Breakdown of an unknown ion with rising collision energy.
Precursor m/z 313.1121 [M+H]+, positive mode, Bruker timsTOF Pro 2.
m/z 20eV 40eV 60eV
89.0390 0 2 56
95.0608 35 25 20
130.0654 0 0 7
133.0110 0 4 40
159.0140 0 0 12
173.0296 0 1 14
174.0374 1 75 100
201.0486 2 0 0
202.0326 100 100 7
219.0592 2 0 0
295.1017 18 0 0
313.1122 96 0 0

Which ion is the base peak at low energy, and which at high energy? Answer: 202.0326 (C11H8NOS+) and 174.0374 (C10H8NS+), respectively.
Can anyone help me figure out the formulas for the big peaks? 295.1017 C16H15N4S+, 202.0326 C11H8NOS+, 174.0374 C10H8NS+, 173.0296 C10H7NS+, 159.0140 C9H5NS+, 95.0608 C5H7N2+, 89.0390 C7H5+. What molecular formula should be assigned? C16H16N4OS. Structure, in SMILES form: Cc1nc(-c2ccc(C(=O)NCCc3ncc[nH]3)cc2)cs1.
